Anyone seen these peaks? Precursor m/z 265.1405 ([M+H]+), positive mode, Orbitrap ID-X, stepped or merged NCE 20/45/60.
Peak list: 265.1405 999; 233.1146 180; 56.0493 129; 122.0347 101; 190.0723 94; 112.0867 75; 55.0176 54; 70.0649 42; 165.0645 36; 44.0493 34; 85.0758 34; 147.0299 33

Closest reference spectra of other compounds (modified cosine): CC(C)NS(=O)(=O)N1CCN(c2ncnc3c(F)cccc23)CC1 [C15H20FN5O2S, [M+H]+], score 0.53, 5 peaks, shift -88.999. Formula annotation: C11H16N6O2. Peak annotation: 233.1146 C10H13N6O+; 190.0723 C8H8N5O+; 165.0645 C6H7N5O+; 147.0299 C6H3N4O+; 85.0758 C4H9N2+; 70.0649 C4H8N+; 56.0493 C3H6N+; 44.0493 C2H6N+. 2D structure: COCc1cc(=O)n2[nH]c(N3CCNCC3)nc2n1.
